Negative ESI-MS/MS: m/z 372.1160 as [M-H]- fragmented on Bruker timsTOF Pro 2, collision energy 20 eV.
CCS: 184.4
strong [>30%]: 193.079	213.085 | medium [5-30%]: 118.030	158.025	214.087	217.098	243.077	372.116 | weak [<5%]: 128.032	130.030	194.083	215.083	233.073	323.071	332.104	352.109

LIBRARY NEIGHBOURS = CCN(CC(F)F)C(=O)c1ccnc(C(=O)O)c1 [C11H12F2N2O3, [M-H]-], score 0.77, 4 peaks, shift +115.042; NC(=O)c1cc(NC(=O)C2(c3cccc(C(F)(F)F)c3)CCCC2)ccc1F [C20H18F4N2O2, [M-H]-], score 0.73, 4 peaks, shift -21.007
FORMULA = C19H17F2N3O3
NAME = 2-[2-(1,2-benzoxazol-3-yl)-N-ethylacetamido]-N-(2,6-difluorophenyl)acetamide
SMILES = CCN(CC(=O)Nc1c(F)cccc1F)C(=O)Cc1noc2ccccc12
